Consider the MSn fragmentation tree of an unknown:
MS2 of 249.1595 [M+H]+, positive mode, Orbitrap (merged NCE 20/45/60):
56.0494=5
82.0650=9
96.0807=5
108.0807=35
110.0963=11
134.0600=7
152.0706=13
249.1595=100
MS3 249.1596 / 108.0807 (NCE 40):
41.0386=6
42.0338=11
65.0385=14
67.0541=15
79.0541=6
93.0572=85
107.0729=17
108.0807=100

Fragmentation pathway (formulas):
C14H21N2O2+, minus C7H11NO2 gives C7H10N+
Question: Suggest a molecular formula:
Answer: C14H20N2O2
Question: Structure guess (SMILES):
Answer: Cc1cc(C(=O)O)c(C)n1C1CN2CCC1CC2
